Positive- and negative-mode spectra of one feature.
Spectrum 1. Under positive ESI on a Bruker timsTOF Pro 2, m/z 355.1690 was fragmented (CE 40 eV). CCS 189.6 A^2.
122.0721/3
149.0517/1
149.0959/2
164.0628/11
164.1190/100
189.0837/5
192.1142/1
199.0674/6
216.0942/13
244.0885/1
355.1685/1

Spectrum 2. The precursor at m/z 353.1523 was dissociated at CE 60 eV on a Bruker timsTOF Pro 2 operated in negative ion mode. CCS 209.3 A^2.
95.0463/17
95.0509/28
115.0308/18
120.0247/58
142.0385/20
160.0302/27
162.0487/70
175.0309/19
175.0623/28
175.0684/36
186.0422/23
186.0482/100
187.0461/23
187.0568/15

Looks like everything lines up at 354.1617 from 355.1690 as [M+H]+, 354.1596 from 353.1523 as [M-H]- neutral.
Q: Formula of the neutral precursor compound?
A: C18H19FN6O
Q: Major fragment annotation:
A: from the [M+H]+ precursor, 216.0942 C12H11FN3+, 199.0674 C12H8FN2+, 189.0837 C11H10FN2+, 164.0628 C8H7FN3+
Q: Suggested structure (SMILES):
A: Cc1cc(N2CCCC(Nc3ncnc4c(F)cccc34)C2=O)n(C)n1
